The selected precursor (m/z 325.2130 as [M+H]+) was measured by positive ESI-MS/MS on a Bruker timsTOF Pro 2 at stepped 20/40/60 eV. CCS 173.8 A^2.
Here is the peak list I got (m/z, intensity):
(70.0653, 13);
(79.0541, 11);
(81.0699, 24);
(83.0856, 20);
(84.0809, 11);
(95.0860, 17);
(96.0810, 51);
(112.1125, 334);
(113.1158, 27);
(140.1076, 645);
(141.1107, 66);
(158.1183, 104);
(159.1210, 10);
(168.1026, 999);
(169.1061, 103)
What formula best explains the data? C17H28N2O4
Structure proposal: O=C(O)CCC1CCCCN1C(=O)CN1CCCCCCC1=O
Compound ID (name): 3-{1-[2-(2-oxoazocan-1-yl)acetyl]piperidin-2-yl}propanoic acid
